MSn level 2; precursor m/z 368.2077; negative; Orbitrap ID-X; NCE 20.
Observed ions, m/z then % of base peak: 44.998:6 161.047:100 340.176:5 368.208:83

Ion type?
[M-H]-
Candidate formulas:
C17H33F2NO3S (+0.1 ppm), C13H32FN7S2 (+1.4 ppm), C13H32N5O5P (+2.4 ppm), C20H27N5O2 (-4.1 ppm); 17 CHNOPSFCl formulas within 5 ppm
Formula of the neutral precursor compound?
C20H27N5O2
State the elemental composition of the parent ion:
C20H26N5O2-
RDBE:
10
Which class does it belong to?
Organoheterocyclic compounds > Quinolines and derivatives > Quinolones and derivatives
Name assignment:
cilostazol
Structural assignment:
O=C1CCc2cc(OCCCCc3nnnn3C3CCCCC3)ccc2N1
